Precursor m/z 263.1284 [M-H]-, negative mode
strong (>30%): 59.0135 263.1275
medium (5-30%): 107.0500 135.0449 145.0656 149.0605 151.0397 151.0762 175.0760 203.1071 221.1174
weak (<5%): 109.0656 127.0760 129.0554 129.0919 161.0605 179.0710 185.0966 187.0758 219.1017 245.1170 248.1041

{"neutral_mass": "264.1362", "formula": "C15H20O4", "fragments": "221.1174 C13H17O3-, 203.1071 C13H15O2-, 175.0760 C11H11O2-, 151.0762 C9H11O2-, 149.0605 C9H9O2-, 145.0656 C10H9O-, 135.0449 C8H7O2-, 107.0500 C7H7O-", "smiles": "CC(C)(O)C=CC(=O)C(C)(O)c1ccc(C)cc1O", "name": "Ligustiphenol", "instrument": "Orbitrap ID-X", "collision_energy": "NCE 20%"}
